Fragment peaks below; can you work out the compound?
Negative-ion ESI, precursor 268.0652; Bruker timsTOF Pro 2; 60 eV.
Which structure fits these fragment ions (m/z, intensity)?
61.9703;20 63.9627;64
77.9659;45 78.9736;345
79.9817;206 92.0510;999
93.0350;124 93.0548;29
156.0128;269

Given [M-H]-, one obtains M = 268.0652 + 1.0073 = 269.0725 Da.
Exam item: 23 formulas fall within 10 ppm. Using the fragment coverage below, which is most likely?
C12H15NO4S +1.1 ppm, 100%
C11H13FN3O2P -1.7 ppm, 96%
C9H16FNO5S -3.1 ppm, 100%
C7H16ClN5O2S +4.3 ppm, 100%
C8H14F2N3O3P -6.0 ppm, 96%
Rather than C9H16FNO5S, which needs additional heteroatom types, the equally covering C12H15NO4S is selected (+1.1 ppm, RDBE 6).
Here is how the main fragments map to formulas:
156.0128 C6H6NO2S-, loss of C6H8O2
93.0350 C6H5O-, loss of C6H9NO3S
92.0510 C6H6N-, loss of C6H8O4S
79.9817 H2NO2S-, loss of C12H12O2
78.9736 HNO2S-, loss of C12H13O2
77.9659 NO2S-, loss of C12H14O2
63.9627 O2S-, loss of C12H14NO2
With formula C12H15NO4S, the structure that explains the spectrum is c1ccc(S(=O)(=O)NC2(CC(=O)O)CCC2)cc1.
